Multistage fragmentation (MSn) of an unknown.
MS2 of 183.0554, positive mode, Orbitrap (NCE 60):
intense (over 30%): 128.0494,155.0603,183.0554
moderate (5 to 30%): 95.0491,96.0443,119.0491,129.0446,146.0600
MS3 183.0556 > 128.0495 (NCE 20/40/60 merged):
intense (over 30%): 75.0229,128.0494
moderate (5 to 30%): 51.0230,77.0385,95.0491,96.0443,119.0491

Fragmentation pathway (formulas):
C11H7N2O+ -(C2HNO)-> C9H6N+
1. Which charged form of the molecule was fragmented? [M+H]+
2. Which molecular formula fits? C11H6N2O
3. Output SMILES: O=C1c2ncccc2-c2cccnc21
4. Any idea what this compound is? 1,8-Diazafluoren-9-one
